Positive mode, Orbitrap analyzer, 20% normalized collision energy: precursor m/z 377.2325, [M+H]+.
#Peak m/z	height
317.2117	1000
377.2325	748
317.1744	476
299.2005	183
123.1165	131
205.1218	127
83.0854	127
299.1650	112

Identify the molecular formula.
C22H32O5
Predicted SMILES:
CC(=O)OCC(=CC(=O)O)CCC1C(C)=CC(=O)C2C(C)(C)CCCC12C
Which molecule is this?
16-Acetoxy-6-oxo-7,13-labdadien-15-oic acid
Taxa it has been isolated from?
Acritopappus confertus
